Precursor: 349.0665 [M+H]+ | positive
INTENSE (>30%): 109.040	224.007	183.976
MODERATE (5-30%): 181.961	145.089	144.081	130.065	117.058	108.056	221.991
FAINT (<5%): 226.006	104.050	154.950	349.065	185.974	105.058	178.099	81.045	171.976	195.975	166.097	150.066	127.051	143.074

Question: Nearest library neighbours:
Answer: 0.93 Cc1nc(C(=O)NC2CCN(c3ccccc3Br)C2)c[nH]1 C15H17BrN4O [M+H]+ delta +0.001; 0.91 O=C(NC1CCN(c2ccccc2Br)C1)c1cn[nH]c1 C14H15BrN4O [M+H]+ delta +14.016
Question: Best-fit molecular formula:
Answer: C15H17BrN4O
Question: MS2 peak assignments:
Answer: 224.007 C10H11BrN+; 183.976 C7H7BrN+; 181.961 C7H5BrN+; 145.089 C10H11N+; 109.040 C5H5N2O+
Question: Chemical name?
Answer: N-[1-(2-bromophenyl)pyrrolidin-3-yl]-1-methyl-1H-imidazole-4-carboxamide
Question: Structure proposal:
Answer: N(C(=O)c1cn(C)cn1)C1CCN(c2ccccc2Br)C1
Question: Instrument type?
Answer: Bruker timsTOF Pro 2
Question: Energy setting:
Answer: 40 eV
Question: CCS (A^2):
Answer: 169.3
